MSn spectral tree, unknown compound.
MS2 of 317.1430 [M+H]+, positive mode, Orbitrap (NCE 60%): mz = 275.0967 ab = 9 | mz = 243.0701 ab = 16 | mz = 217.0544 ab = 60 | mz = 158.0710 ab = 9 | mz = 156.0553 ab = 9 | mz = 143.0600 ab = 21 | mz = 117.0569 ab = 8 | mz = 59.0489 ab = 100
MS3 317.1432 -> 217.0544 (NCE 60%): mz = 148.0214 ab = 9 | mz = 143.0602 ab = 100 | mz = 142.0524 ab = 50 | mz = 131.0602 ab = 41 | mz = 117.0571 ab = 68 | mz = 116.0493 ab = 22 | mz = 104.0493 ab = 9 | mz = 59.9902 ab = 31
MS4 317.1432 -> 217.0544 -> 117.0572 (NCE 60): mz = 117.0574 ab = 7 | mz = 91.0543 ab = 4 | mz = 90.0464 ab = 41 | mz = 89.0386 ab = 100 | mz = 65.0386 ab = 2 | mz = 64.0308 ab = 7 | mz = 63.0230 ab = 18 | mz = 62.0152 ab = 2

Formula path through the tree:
C16H21N4OS+ -(C6H12O)-> C10H9N4S+ -(C2H2N3S)-> C8H7N+
Proposed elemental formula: C16H20N4OS
What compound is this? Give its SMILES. COCCn1c(SC(C)C)nnc1-c1c[nH]c2ccccc12
